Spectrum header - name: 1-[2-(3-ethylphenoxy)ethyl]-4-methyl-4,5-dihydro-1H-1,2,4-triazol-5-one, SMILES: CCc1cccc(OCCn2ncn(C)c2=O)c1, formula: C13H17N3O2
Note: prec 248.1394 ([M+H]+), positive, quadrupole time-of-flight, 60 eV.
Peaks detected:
(65.039, 0.07) [C5H5+], (69.044, 0.26), (77.038, 1.00) [C6H5+], (79.053, 0.21) [C6H7+], (91.055, 0.33) [C7H7+], (103.052, 0.08), (103.055, 0.18) [C8H7+], (126.066, 0.32) [C5H8N3O+]
Collision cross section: 158.0
